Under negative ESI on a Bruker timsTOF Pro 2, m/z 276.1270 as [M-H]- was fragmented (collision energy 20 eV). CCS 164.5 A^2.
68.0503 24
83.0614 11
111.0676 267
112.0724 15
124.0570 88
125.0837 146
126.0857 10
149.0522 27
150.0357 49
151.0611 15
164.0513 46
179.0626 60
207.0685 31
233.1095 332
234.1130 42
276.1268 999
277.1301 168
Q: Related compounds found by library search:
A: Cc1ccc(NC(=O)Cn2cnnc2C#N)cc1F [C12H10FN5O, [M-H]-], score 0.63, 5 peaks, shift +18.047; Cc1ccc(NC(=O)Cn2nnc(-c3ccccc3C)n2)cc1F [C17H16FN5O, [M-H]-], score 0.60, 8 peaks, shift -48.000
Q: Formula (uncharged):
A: C13H16FN5O
Q: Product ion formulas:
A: 164.0513 C9H7FNO-, 150.0357 C8H5FNO-, 125.0837 C5H9N4-, 124.0570 C7H7FN-, 111.0676 C4H7N4-
Q: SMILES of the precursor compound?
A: CCCc1nnnn1CC(=O)Nc1ccc(C)c(F)c1
